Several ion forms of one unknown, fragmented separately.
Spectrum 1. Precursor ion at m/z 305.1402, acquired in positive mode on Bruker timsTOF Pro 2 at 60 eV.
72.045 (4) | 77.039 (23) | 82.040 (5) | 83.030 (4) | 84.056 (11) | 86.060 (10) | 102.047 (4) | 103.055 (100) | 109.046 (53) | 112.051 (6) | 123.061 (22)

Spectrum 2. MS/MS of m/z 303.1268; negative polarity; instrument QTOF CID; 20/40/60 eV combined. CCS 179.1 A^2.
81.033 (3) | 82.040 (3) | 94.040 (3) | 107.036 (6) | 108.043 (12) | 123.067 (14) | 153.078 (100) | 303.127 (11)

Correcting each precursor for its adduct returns 304.1329 from 305.1402 as [M+H]+, 304.1341 from 303.1268 as [M-H]-.
What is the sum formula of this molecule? C15H17FN4O2
What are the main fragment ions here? from the [M+H]+ precursor, 123.061 C8H8F+; 109.046 C7H6F+; 86.060 C4H8NO+; 84.056 C3H6N3+; 77.039 C6H5+
Compound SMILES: O=C(CCc1ccccc1F)N1CCOC(c2nc[nH]n2)C1
